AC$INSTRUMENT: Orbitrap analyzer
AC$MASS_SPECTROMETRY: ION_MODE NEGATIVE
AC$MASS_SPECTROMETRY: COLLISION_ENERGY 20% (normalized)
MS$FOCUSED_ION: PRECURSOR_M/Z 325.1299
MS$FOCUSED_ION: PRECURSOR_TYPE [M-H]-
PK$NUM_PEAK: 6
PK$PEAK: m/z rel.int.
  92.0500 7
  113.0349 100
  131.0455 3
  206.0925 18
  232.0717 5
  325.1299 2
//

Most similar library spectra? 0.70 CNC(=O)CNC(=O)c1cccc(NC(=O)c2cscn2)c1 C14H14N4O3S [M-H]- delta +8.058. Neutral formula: C17H18N4O3. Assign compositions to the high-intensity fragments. 206.0925 C10H12N3O2-; 113.0349 C4H5N2O2-; 92.0500 C6H6N-. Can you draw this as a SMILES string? O=C(CCC(=O)Nc1ccccc1)NNC(=O)Nc1ccccc1.
